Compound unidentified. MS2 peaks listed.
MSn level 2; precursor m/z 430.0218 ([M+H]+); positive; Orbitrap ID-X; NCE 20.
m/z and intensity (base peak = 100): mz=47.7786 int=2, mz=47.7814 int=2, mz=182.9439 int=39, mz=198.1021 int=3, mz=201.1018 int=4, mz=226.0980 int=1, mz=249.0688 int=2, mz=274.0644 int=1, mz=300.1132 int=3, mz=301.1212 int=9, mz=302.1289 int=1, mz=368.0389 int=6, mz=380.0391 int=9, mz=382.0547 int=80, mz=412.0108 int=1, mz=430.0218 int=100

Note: [M+H]+ assumed; M = 430.0218 - 1.0073 = 429.0145 Da.
Allowing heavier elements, C19H16BrN3O2S fits at -0.3 ppm (RDBE 13).
Main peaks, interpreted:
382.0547 C19H17BrN3O+, loss of OS
380.0391 C19H15BrN3O+, loss of H2OS
368.0389 C18H15BrN3O+, loss of CH2OS
301.1212 C19H15N3O+, loss of BrH2OS
300.1132 C19H14N3O+, loss of BrH3OS
198.1021 C12H12N3+, loss of C7H5BrO2S
182.9439 C7H4BrO+, loss of C12H13N3OS
Product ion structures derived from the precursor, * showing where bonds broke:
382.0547 *Cc1nn(-c2ccc(C)cc2)c(NC(=O)c2ccccc2Br)c1C*
380.0391 *Cc1nn(-c2ccc(C)cc2)c(NC(=O)c2ccccc2Br)c1C*
182.9439 *C(=O)c1ccccc1Br
Best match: Cc1ccc(-n2nc3c(c2NC(=O)c2ccccc2Br)C[S+]([O-])C3)cc1 [C19H16BrN3O2S]
